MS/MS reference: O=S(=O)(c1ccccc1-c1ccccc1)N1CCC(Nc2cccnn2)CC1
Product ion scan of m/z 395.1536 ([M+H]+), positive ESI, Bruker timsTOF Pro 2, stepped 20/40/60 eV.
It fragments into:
minor (up to 5%): 84.082 [C5H10N+] 171.027 [C11H7S+] 246.059 [C13H12NO2S+] 300.105 [C17H18NO2S+]
moderate (5 to 30%): 96.056 [C4H6N3+] 152.063 [C12H8+] 166.079 168.058 200.030
major (over 30%): 153.071 [C12H9+] 217.033 [C12H9O2S+] 395.156 [C21H23N4O2S+]
